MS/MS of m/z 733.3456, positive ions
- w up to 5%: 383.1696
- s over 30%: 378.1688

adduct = [2M+Na]+
neutral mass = 355.1784
formula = C21H25NO4
instrument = Bruker timsTOF Pro 2
collision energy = 20 eV
ccs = 260.3
